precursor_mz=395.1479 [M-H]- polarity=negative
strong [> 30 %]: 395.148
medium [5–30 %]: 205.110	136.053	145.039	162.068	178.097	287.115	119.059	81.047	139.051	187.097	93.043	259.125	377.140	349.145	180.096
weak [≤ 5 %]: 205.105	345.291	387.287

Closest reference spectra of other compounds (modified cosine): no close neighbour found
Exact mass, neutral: 396.1546
Formulas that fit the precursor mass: C19H20N6O4 (+1.4 ppm), C10H26ClFN6O7 (+4.1 ppm), C21H26F2O3S (-4.8 ppm), C14H23ClF6N4 (+9.2 ppm); 130 CHNOPSFCl formulas within 10 ppm
Best-fit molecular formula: C19H20N6O4
Calculated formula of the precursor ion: C19H19N6O4-
Write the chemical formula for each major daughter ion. 205.110 C10H13N4O-; 162.068 C8H8N3O-; 136.053 C6H6N3O-
Suggested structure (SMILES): NC(=O)c1cccnc1N1CCN(C(=O)CCc2nc(-c3ccoc3)no2)CC1
What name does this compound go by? 2-(4-{3-[3-(furan-3-yl)-1,2,4-oxadiazol-5-yl]propanoyl}piperazin-1-yl)pyridine-3-carboxamide
MS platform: Bruker timsTOF Pro 2
Collision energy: 20/40/60 eV combined
Collision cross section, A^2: 196.8
